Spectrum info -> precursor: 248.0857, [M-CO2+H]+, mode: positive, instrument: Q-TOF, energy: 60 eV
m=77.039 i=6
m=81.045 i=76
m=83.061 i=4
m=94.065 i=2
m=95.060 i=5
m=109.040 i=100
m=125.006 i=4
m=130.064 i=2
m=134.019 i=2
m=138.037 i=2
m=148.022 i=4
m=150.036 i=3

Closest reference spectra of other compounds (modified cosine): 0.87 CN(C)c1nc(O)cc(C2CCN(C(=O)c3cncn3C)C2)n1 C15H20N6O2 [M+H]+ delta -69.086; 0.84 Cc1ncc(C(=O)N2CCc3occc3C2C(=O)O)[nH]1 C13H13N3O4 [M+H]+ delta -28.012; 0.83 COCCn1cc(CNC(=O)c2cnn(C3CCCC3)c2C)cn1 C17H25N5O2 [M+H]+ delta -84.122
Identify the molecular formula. C13H13N3O3S
Elucidated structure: Cc1cc(CN(c2ccc(C#N)cc2)S(C)(=O)=O)on1
